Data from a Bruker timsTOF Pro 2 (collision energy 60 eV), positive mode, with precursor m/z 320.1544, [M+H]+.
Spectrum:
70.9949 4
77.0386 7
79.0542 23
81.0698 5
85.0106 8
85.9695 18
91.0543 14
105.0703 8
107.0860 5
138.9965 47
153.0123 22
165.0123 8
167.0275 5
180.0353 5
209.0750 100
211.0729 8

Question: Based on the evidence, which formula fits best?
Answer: C15H21N5OS
Question: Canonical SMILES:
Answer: n1c(NC(=O)NCCn2cccn2)sc2c1CCCCCC2
